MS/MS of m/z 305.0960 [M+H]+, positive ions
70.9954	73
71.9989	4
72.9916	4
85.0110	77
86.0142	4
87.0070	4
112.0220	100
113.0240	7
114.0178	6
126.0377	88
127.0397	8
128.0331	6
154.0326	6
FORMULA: C15H16N2O3S
FRAGMENTS: 154.0326 C7H8NOS+, 126.0377 C6H8NS+, 112.0220 C5H6NS+
SMILES: O=C(OC)c1ccc(NC(=O)CCc2csc(C)n2)cc1
INSTRUMENT: Bruker timsTOF Pro 2
COLLISION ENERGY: 60 eV
CCS: 176.4
